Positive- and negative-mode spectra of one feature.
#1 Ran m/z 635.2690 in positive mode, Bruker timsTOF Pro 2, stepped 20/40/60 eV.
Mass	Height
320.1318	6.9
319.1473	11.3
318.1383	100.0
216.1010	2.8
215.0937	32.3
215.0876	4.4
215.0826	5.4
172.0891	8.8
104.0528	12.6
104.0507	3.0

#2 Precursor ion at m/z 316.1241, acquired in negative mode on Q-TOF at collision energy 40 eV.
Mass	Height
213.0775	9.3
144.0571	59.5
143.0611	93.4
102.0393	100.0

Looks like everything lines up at 317.1309 from 635.2690 as [2M+H]+; 317.1314 from 316.1241 as [M-H]- neutral.
{"formula": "C15H19N5OS", "fragments": "from the [M-H]- precursor, 213.0775 C11H9N4O-; 144.0571 C8H6N3-; 143.0611 C9H7N2-; 102.0393 C4H8NS-", "name": "N-{1-[4-(1H-1,2,4-triazol-1-yl)phenyl]ethyl}thiomorpholine-4-carboxamide", "smiles": "CC(NC(=O)N1CCSCC1)c1ccc(-n2cncn2)cc1"}
